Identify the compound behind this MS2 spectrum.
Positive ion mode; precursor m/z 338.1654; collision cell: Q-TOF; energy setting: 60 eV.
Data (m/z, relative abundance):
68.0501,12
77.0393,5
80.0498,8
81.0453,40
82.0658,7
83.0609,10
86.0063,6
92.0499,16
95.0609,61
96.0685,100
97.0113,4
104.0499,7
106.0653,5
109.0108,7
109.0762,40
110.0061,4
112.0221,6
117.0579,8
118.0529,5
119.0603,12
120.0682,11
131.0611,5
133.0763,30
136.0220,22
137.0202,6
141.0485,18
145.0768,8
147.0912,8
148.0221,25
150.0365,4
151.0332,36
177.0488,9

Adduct [M+H]+ -> M = 338.1654 - 1.0073 = 337.1581 Da
Of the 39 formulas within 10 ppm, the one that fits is C15H23N5O2S (+2.6 ppm, RDBE 7).
So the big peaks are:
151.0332 C7H7N2S+, loss of C8H17N3O2
141.0485 C6H9N2S+, loss of C9H15N3O2
133.0763 C8H9N2+, loss of C7H15N3O2S
119.0603 C7H7N2+, loss of C8H17N3O2S
109.0762 C6H9N2+, loss of C9H15N3O2S
96.0685 C5H8N2+, loss of C10H16N3O2S
95.0609 C5H7N2+, loss of C10H17N3O2S
92.0499 C6H6N+, loss of C9H18N4O2S
81.0453 C4H5N2+, loss of C11H19N3O2S
ID: Cn1cnc(CCNS(=O)(=O)c2cn(C)nc2C2CCCC2)c1  FORMULA: C15H23N5O2S
